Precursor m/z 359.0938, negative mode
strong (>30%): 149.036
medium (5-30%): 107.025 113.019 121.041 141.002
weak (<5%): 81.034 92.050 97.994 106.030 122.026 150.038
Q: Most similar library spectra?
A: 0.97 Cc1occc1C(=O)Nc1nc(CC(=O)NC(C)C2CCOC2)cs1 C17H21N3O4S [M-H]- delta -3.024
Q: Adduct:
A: [M-H]-
Q: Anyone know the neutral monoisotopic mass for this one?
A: 360.1005
Q: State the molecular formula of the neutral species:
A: C15H16N6O3S
Q: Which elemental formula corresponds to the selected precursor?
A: C15H15N6O3S-
Q: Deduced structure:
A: Cc1occc1C(=O)Nc1nc(CC(=O)NCCn2ccnn2)cs1
Q: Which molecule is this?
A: 2-methyl-N-[4-({[2-(1H-1,2,3-triazol-1-yl)ethyl]carbamoyl}methyl)-1,3-thiazol-2-yl]furan-3-carboxamide
Q: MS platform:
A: Bruker timsTOF Pro 2
Q: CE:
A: 60 eV
Q: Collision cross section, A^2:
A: 181.7
